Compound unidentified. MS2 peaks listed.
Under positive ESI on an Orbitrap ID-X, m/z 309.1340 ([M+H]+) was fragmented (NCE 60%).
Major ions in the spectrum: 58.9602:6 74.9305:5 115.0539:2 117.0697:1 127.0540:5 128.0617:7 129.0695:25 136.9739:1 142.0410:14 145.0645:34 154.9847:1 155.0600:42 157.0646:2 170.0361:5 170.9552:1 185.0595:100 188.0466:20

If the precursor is [M+H]+, then M = 309.1340 - 1.0073 = 308.1267 Da.
At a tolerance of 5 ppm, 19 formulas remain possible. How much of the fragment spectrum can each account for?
C17H16N4O2 -2.0 ppm, 87%
C8H18FN8O2P -2.3 ppm, 87%
C9H18ClFN8O -2.9 ppm, 86%
Parsimony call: C17H16N4O2 (-2.0 ppm, RDBE 12) beats C8H18FN8O2P, which covers the fragments equally but needs more heteroatom kinds.
Assign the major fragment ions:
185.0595 C12H9O2+, loss of C5H8N4
170.0361 C11H6O2+, loss of C6H11N4
145.0645 C10H9O+, loss of C7H8N4O
129.0695 C10H9+, loss of C7H8N4O2
128.0617 C10H8+, loss of C7H9N4O2
127.0540 C10H7+, loss of C7H10N4O2
Rough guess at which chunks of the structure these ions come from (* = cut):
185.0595 *C(=O)c1cc2ccccc2cc1OC
170.0361 *Oc1cc2ccccc2cc1C(*)=O
145.0645 *Oc1cc2ccccc2cc1*
129.0695 *c1cc2ccccc2cc1*
This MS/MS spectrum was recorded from COc1cc2ccccc2cc1C(=O)N1CC(n2nccn2)C1, which has the formula C17H16N4O2.
